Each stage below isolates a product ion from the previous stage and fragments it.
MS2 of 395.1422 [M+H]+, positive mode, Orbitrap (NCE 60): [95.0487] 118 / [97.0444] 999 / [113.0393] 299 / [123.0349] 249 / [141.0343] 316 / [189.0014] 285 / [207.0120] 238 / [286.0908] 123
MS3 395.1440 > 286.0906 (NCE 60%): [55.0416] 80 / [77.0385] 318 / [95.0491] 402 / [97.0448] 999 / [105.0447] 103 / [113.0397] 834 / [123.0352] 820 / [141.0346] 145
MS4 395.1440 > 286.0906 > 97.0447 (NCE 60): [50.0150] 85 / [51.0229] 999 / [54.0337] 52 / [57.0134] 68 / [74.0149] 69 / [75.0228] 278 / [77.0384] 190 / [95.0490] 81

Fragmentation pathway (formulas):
C19H24FN2O4S+ -(C6H7NO)-> C13H17FNO3S+ -(C7H11NO3S)-> C6H6F+
- Candidate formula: C19H23FN2O4S
- SMILES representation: COc1ccc(F)cc1S(=O)(=O)N1CCC(COc2ncccc2C)CC1
